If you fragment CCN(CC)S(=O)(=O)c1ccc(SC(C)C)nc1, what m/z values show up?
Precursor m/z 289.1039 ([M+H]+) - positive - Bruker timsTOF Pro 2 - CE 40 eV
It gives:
68.0494 13
70.9955 5
72.0809 100 C4H10N+
78.0339 42 C5H4N+
85.0108 35
99.0138 8 C4H5NS+
100.0216 19 C4H6NS+
110.0063 6 C5H4NS+
111.0141 70 C5H5NS+
112.0220 92 C5H6NS+
127.0092 39
128.0170 57
175.9845 43 C5H6NO2S2+
177.9800 5
247.0583 9 C9H15N2O2S2+
